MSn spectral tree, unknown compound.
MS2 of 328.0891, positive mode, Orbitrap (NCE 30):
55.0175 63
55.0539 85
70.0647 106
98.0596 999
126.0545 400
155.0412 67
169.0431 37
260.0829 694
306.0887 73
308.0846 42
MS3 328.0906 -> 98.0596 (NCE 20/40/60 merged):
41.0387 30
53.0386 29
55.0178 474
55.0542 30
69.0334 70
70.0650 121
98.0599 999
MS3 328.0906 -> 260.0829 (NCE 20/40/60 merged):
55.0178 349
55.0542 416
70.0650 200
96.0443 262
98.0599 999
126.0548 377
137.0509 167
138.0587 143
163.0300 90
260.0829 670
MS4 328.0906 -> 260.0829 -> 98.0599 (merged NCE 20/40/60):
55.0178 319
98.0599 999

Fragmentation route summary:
C14H13F3N3O3+ -(C9H5F3N2O2)-> C5H8NO+
C14H13F3N3O3+ -(CH2F2O)-> C13H11FN3O2+ -(C8H3FN2O)-> C5H8NO+
1. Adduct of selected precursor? [M+H]+
2. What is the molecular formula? C14H12F3N3O3
3. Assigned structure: O=C1CC(c2nc(-c3cc(OC(F)F)ccc3F)no2)CCN1
